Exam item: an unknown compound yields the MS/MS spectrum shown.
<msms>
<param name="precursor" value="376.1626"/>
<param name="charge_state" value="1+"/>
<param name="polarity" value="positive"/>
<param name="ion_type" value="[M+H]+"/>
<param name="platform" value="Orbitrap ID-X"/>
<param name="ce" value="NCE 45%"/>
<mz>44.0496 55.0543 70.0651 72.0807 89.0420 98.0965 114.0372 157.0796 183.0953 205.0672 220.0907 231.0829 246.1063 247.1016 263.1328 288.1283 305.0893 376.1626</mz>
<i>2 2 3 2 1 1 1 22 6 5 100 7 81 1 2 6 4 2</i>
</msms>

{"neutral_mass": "375.1551", "formula": "C18H25N5S2", "rdbe": "9", "groups": "aniline nitrogen, thioether, piperazine, thiophene, pyrimidine", "smiles": "CC(C)c1cc2c(N3CCN(C4=NCC(C)(C)S4)CC3)ncnc2s1", "name": "MI-3"}
